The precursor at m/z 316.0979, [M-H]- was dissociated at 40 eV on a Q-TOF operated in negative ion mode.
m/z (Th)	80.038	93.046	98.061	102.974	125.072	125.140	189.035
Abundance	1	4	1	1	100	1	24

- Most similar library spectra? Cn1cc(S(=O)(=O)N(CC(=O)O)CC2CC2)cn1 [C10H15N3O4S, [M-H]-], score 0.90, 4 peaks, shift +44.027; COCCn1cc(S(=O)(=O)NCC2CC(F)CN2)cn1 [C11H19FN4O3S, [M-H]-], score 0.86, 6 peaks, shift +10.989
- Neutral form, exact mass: 317.1045
- Candidate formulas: C12H25ClFNOS2 (+0.5 ppm), C12H19N3O5S (+2.0 ppm), C13H20FN3OS2 (+6.3 ppm), C12H22ClF2NO2S (+7.5 ppm); 54 CHNOPSFCl formulas within 10 ppm
- Predicted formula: C12H19N3O5S
- Structure, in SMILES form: O=S(=O)(c1cnn(CCOC)c1)N1CCCCC1C(=O)O
